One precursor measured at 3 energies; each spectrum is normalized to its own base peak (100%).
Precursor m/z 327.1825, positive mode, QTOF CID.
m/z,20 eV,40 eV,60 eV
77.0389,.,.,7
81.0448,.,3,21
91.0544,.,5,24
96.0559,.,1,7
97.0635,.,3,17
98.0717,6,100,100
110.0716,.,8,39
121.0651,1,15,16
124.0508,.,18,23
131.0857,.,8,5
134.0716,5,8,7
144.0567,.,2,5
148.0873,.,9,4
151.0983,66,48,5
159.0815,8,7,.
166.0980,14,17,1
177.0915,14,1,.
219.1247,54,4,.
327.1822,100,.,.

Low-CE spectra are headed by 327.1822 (C18H23N4O2+); high-CE spectra are headed by 98.0717 (C4H8N3+).
{"adduct": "[M+H]+", "fragments": "219.1247 C11H15N4O+; 177.0915 C11H13O2+; 166.0980 C8H12N3O+; 151.0983 C7H11N4+; 124.0508 C5H6N3O+; 121.0651 C8H9O+; 110.0716 C5H8N3+; 98.0717 C4H8N3+", "formula": "C18H22N4O2", "smiles": "Cc1cc(NC(=O)CCCOc2ccccc2C)n(CCC#N)n1"}
